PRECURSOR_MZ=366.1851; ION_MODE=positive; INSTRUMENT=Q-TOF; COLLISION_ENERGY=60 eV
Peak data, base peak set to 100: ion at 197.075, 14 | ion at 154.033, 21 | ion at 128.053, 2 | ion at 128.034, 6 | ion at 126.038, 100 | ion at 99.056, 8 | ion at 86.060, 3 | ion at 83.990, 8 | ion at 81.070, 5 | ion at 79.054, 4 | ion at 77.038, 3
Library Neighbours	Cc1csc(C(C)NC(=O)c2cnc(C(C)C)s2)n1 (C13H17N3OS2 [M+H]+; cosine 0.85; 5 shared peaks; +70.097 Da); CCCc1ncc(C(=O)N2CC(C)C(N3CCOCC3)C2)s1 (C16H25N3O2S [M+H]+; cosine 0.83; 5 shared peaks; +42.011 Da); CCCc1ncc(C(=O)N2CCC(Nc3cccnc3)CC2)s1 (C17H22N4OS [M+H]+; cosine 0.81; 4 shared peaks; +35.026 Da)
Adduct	[M+H]+
Formula	C18H27N3O3S
Fragments	197.075 C9H13N2OS+, 154.033 C7H8NOS+, 126.038 C6H8NS+, 99.056 C4H7N2O+, 83.990 C3H2NS+
Smiles	CCCc1ncc(C(=O)N2CCN(C(C)=O)C3(CCOCC3)CC2)s1
Name	1-[10-(2-propyl-1,3-thiazole-5-carbonyl)-3-oxa-7,10-diazaspiro[5.6]dodecan-7-yl]ethan-1-one
